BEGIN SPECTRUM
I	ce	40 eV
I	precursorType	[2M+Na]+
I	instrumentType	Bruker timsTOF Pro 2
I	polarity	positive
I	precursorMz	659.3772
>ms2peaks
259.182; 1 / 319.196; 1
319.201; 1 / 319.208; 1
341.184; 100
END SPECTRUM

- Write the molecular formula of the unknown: C18H26N2O3
- Annotation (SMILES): COC(=O)C1CCCN1CC(=O)Nc1c(C)cccc1C(C)C
